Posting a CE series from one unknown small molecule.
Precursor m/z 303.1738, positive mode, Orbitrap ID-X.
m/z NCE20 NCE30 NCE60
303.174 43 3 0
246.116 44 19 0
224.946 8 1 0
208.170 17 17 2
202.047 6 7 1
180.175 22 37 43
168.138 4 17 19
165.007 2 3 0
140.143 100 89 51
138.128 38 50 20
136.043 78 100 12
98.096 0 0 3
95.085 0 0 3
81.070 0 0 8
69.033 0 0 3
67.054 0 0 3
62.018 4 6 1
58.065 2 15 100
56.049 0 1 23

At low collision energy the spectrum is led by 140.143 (C9H18N+); at high energy, 58.065 (C3H8N+) takes over.
- PRECURSOR_TYPE: [M+H]+
- Which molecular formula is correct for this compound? C14H26N2O3S
- What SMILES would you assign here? CC(C)(NS(C)(=O)=O)C(=O)N1CCC2(CCCC2)CC1
